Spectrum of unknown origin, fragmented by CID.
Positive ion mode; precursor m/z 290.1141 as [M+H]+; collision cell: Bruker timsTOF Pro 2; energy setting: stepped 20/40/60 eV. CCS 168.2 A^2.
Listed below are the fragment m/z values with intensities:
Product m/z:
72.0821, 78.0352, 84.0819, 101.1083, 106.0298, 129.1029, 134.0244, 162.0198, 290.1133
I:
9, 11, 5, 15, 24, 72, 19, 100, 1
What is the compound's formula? C14H15N3O4. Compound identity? N-ethyl-2-oxo-N-(2-oxopyrrolidin-3-yl)-2,3-dihydro-1,3-benzoxazole-5-carboxamide. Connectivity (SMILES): CCN(C(=O)c1ccc2oc(=O)[nH]c2c1)C1CCNC1=O.
